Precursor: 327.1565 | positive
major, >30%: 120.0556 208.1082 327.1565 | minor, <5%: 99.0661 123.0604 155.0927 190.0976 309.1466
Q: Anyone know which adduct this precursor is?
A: [M+H]+
Q: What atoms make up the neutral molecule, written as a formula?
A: C16H18N6O2
Q: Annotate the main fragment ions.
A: 208.1082 C10H14N3O2+; 120.0556 C6H6N3+
Q: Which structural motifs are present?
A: amide; imidazole; pyrazole
Q: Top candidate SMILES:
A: Cn1nc(C2CCCOC2)cc1NC(=O)c1nccn2ccnc12
Q: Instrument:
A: Orbitrap ID-X
Q: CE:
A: NCE 20
